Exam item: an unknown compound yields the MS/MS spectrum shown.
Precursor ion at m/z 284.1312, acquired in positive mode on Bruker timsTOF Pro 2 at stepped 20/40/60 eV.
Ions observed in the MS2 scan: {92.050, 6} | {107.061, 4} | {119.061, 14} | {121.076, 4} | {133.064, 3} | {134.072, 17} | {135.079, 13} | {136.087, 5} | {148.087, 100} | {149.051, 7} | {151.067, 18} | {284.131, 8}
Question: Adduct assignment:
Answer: [M+H]+
Question: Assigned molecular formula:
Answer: C15H14FN5
Question: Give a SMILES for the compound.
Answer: Fc1cccc2[nH]c(CN3CCc4cncnc4C3)nc12
